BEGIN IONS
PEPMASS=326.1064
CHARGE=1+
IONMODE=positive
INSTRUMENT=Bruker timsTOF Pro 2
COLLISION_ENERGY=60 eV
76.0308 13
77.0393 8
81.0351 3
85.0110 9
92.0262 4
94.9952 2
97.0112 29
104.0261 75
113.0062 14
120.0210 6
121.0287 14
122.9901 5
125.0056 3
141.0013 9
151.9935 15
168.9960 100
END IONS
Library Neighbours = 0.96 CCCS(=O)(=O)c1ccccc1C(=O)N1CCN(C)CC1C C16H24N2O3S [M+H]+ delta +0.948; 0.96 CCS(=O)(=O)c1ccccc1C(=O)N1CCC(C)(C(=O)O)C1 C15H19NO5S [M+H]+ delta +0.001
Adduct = [M+H]+
Neutral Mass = 325.0984
Formula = C15H19NO5S
Smiles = O=C(c1ccccc1S(=O)(=O)CC)N1CCCC(C(=O)O)C1
